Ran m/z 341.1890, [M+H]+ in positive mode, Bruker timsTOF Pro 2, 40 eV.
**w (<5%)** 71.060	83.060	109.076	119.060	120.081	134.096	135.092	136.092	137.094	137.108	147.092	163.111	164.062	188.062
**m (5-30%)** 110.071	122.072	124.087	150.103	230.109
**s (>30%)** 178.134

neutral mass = 340.1812
formula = C18H21FN6
groups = aniline nitrogen; benzene ring; piperidine; pyrazole; pyrimidine; aryl fluoride
smiles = Cc1cc(N2CCCC(Nc3ncnc4c(F)cccc34)C2)n(C)n1
name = N-[1-(1,3-dimethyl-1H-pyrazol-5-yl)piperidin-3-yl]-8-fluoroquinazolin-4-amine
